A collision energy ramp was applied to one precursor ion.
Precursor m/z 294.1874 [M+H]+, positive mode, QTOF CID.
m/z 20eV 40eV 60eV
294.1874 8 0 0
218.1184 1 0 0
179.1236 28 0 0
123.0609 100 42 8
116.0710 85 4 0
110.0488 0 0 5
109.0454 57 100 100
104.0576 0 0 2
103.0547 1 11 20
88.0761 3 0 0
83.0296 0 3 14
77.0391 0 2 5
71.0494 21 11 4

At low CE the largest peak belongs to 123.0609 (C8H8F+); by high CE, 109.0454 (C7H6F+) is largest.
Fragments	179.1236 C12H16F+; 123.0609 C8H8F+; 116.0710 C5H10NO2+; 109.0454 C7H6F+; 103.0547 C8H7+; 71.0494 C4H7O+
Formula	C17H24FNO2
Smiles	CC(C)(C)CC(NC(=O)C1CCCO1)c1ccc(F)cc1
